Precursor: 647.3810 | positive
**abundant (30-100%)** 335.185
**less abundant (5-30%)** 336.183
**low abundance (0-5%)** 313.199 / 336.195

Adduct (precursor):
[2M+Na]+
Neutral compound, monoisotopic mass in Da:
312.1950
Give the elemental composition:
C18H24N4O
Elemental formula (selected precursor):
C36H48N8NaO2+
What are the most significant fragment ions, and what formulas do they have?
335.185 C18H24N4NaO+
Instrument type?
Bruker timsTOF Pro 2
Which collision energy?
20/40/60 eV combined
Collision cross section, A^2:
266.4
